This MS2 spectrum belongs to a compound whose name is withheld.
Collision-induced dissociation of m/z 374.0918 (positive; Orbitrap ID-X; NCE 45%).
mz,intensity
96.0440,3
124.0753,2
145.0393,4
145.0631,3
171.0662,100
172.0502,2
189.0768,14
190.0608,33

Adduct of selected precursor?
[M+H]+
Chemical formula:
C16H15N5O4S
Translate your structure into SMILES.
CCOc1ncccc1S(=O)(=O)NC(=O)c1ccc(-n2cnnc2)cc1
